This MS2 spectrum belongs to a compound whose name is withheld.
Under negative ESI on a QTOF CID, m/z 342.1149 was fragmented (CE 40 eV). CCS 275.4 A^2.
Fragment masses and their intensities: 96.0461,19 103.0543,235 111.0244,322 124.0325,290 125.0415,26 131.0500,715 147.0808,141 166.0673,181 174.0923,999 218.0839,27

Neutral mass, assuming [M-H]-: 342.1149 + 1.0073 = 343.1222 Da.
Mass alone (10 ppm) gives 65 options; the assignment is C19H18FNO4, error +0.6 ppm, RDBE 11.
Annotated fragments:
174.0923 C11H12NO-, loss of C8H5FO3
166.0673 C9H9FNO-, loss of C10H8O3
131.0500 C9H7O-, loss of C10H10FNO3
124.0325 C7H5FO-, loss of C12H12NO3
111.0244 C9H3-, loss of C10H14FNO4
103.0543 C8H7-, loss of C11H10FNO4
Each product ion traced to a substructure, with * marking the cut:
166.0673 *N1CCOc2cccc(F)c2C1
103.0543 *CCc1ccccc1*
Candidate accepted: O=C(O)c1ccccc1CCC(=O)N1CCOc2cccc(F)c2C1, C19H18FNO4.
